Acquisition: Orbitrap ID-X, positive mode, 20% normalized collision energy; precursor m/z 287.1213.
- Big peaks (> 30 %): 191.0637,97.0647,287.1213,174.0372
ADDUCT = [M+H]+
FORMULA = C16H18N2OS
FRAGMENTS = 191.0637 C10H11N2S+, 174.0372 C10H8NS+, 97.0647 C6H9O+
GROUPS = amide, benzene ring, thiazole
SMILES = CC1(C)CC1C(=O)NCc1csc(-c2ccccc2)n1
